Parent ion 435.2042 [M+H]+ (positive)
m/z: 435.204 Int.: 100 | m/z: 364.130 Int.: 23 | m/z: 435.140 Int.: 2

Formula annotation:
C24H26N4O4
Main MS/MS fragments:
364.130 C20H18N3O4+
Which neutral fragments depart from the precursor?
C4H9N (pyrrolidine) to 364.130
Substructures:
ester, amide, methoxy, tertiary amine, benzene ring, pyrrolidine
Annotated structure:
N(Cc1nn(CCN2CCCC2)c(=O)c2ccccc12)C(=O)c1ccc(C(=O)OC)cc1
Which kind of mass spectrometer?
Orbitrap ID-X
Energy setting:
NCE 20%
